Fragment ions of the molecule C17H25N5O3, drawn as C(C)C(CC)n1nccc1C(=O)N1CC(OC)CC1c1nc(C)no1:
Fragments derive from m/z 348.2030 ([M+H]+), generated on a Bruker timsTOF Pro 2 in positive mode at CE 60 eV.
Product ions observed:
major (30-100%)	95.024
moderate (5-30%)	68.050 / 100.076
